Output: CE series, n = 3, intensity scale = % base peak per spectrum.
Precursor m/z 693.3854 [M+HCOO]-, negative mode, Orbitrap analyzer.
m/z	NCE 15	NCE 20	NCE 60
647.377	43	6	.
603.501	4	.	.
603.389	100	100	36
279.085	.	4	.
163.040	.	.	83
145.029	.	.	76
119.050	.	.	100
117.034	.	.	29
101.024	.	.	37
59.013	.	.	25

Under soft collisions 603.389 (C35H55O8-) leads; under hard collisions 119.050 (C8H7O-) leads.
fragments: 647.377 C36H55O10-, 603.389 C35H55O8-, 163.040 C9H7O3-, 145.029 C9H5O2-, 119.050 C8H7O-, 117.034 C8H5O-, 101.024 C4H5O3-, 59.013 C2H3O2-
formula: C36H56O10
class: Lipids and lipid-like molecules > Prenol lipids > Terpene glycosides
smiles: CC1CCC2(C(=O)O)CCC3(C(=O)O)C(=CCC4C5(C)CCC(OC6OC(CO)C(O)C(O)C6O)C(C)(C)C5CCC43C)C2C1C
name: Quinovic acid 3-O-beta-D-glucoside
